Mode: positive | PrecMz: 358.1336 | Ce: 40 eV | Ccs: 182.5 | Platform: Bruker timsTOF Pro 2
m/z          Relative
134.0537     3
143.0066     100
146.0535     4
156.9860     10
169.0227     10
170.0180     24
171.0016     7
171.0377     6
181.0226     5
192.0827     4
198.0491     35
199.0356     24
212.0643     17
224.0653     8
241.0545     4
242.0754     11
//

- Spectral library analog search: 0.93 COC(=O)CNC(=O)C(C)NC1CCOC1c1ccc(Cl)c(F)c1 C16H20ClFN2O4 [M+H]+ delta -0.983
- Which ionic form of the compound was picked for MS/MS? [M+H]+
- Formula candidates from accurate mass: C11H18F3N5O5 (+0.9 ppm), C13H24FNO7S (+1.6 ppm), C16H21ClFN3O3 (+2.2 ppm), C15H24N3O3PS (-3.6 ppm), C22H16FN3O (-4.0 ppm); 76 CHNOPSFCl formulas within 10 ppm
- Provide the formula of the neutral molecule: C16H21ClFN3O3
- Which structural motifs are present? amide, imide, secondary amine, urea, benzene ring, aryl fluoride, aryl chloride
- Deduced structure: c1cc(C2OCCC2NC(C)C(=O)NC(=O)NCC)cc(F)c1Cl
